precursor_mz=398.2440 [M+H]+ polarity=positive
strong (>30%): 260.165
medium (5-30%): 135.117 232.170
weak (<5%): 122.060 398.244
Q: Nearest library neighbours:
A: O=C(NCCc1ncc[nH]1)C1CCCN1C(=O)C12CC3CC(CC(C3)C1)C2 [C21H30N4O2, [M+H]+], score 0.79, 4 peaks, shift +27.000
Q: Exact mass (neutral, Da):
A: 397.2365
Q: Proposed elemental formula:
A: C23H31N3O3
Q: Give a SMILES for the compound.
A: C(=O)(N1CCCC1C(=O)NCc1ccc(OC)nc1)C12CC3CC(CC(C3)C1)C2
Q: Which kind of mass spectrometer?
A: Orbitrap ID-X
Q: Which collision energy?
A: 20% (normalized)
